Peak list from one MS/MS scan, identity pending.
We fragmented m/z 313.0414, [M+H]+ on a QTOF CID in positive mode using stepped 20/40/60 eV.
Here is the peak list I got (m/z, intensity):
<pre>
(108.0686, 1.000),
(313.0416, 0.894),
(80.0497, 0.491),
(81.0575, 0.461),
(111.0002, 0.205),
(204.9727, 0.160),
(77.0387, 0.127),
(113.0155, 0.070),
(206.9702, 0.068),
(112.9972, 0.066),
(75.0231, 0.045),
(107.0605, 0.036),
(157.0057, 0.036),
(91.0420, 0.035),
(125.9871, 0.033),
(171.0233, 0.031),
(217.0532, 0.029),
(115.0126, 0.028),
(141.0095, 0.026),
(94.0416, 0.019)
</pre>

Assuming [M+H]+, what neutral mass results? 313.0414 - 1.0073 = 312.0341 Da.
formula_candidates=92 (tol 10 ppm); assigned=C13H13ClN2O3S; error=+1.9 ppm; rdbe=8
With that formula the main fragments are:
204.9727 C7H6ClO3S+, loss of C6H8N2
113.0155 C6H6Cl+, loss of C7H8N2O3S
111.0002 C6H4Cl+, loss of C7H10N2O3S
108.0686 C6H8N2+, loss of C7H6ClO3S
107.0605 C6H7N2+, loss of C7H7ClO3S
91.0420 C6H5N+, loss of C7H9ClNO3S
80.0497 C5H6N+, loss of C8H8ClNO3S
77.0387 C6H5+, loss of C7H9ClN2O3S; phenyl
75.0231 C6H3+, loss of C7H11ClN2O3S
Cleavage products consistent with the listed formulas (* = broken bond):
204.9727 *S(=O)(=O)c1cc(Cl)ccc1OC
113.0155 *c1ccc(Cl)cc1*
111.0002 *c1ccc(Cl)cc1*
108.0686 *Nc1cccc(C)n1
This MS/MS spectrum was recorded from COc1ccc(Cl)cc1S(=O)(=O)Nc1cccc(C)n1, which has the formula C13H13ClN2O3S.
Isomers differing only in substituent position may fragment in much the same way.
